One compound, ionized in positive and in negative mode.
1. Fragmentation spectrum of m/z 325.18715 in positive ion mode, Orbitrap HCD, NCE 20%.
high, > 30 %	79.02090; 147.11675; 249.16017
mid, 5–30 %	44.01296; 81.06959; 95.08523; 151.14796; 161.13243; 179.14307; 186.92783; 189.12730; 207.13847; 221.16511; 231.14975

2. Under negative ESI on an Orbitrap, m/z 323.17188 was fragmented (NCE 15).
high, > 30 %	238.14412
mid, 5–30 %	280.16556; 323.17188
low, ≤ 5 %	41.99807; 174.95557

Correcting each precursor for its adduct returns 324.1799 from 325.18715 as [M+H]+, 324.1792 from 323.17188 as [M-H]-.
FORMULA: C15H24N4O4
FRAGMENTS: from the [M-H]- precursor, 280.16556 C14H22N3O3-; 41.99807 CNO-
SMILES: n1c(C(N)=O)noc1C(CCCC1CCCCC1)CC(=O)NO
